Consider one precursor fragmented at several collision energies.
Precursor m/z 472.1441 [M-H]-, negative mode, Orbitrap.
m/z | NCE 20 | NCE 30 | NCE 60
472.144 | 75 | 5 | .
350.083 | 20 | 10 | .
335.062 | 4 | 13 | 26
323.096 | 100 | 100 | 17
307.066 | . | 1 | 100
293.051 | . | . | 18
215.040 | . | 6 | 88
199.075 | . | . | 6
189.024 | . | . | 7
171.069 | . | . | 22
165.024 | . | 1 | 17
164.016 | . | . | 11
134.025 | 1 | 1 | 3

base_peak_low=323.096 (C17H15N4OS-); base_peak_high=307.066 (C16H11N4OS-)
MS2 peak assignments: 323.096 C17H15N4OS-, 307.066 C16H11N4OS-, 215.040 C10H7N4S-, 171.069 C11H9NO-, 165.024 C6H5N4S-, 164.016 C6H4N4S-. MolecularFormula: C25H23N5O3S. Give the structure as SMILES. COc1ccc(NC(=O)C2=C(C)Nc3nc(-c4cccs4)nn3C2c2ccccc2OC)cc1.
